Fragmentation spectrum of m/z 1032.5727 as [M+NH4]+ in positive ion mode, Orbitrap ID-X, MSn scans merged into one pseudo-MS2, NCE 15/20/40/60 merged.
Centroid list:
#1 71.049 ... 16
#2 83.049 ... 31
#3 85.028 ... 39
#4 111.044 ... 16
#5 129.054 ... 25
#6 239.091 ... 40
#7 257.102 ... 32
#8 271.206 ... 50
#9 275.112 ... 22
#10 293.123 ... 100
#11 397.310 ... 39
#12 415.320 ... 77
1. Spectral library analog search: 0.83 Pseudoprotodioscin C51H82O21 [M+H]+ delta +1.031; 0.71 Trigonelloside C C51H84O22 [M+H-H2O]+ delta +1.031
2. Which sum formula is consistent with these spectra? C51H82O20
3. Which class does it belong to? Lipids and lipid-like molecules > Steroids and steroid derivatives
4. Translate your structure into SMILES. CC1CCC2(OC1)OC1CC3C4CC=C5CC(OC6OC(CO)C(OC7OC(C)C(OC8OC(C)C(O)C(O)C8O)C(O)C7O)C(O)C6OC6OC(C)C(O)C(O)C6O)CCC5(C)C4CCC3(C)C1C2C
5. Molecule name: Formosanin C
6. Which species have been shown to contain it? Paris polyphylla, Trachycarpus wagnerianus, Trachycarpus fortunei, Dioscorea japonica and 1 more
